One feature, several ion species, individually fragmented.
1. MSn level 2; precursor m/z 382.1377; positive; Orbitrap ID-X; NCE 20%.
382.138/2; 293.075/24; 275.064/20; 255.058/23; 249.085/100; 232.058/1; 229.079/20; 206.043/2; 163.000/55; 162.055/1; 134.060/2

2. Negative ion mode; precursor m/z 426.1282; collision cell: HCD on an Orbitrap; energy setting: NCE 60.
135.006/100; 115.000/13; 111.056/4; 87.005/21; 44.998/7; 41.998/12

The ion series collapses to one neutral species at 381.1304 from 382.1377 as [M+H]+, 381.1300 from 426.1282 as [M+HCOO]-.
- What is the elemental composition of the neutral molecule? C18H18F3N3O3
- Annotated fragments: from the [M+H]+ precursor, 275.064 C11H10F3N2O3+; 255.058 C11H9F2N2O3+; 249.085 C10H12F3N2O2+; 229.079 C10H11F2N2O2+; 163.000 C6H2F3O2+
- Molecular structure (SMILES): Cc1ccc(NC(=O)N2CCN(C(=O)c3ccoc3C(F)(F)F)CC2)cc1
